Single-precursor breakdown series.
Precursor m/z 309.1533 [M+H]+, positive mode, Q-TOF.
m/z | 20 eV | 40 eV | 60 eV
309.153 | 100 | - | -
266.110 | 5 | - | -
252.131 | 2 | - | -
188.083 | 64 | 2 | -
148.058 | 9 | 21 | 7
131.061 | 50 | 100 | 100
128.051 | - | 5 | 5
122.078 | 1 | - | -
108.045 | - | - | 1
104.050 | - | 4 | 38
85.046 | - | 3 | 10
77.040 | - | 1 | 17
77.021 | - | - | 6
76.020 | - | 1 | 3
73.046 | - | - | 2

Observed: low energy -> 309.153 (C15H19F2N4O+) base peak; high energy -> 131.061 (C5H8FN2O+) base peak.
FRAGMENTS: 188.083 C10H10N3O+, 148.058 C6H8F2NO+, 131.061 C5H8FN2O+
FORMULA: C15H18F2N4O
SMILES: CN(Cc1nc2ccccc2[nH]1)C(=O)N1CCC(F)(F)CC1
